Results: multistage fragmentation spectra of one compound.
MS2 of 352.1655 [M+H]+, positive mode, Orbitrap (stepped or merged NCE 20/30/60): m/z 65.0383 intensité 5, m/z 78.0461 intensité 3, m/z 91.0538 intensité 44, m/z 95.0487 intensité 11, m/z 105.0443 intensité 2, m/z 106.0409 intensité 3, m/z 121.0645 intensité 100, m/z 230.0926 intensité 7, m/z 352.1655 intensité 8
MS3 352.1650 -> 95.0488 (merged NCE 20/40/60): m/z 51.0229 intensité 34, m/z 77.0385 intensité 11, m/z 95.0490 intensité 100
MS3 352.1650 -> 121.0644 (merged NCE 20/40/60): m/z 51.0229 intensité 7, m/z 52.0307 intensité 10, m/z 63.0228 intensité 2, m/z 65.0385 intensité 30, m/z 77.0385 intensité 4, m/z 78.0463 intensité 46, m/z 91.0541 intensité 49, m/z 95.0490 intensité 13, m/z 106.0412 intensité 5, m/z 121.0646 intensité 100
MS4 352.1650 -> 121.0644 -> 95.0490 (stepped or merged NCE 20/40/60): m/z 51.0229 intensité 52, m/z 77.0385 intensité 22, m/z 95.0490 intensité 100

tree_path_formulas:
C20H22N3O3+ -(C14H15N3O2)-> C6H7O+
C20H22N3O3+ -(C12H13N3O2)-> C8H9O+ -(C2H2)-> C6H7O+
Elemental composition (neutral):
C20H21N3O3
SMILES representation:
COc1cccc(CN(C)C(=O)c2cc(C3CC3)nc3onc(C)c23)c1
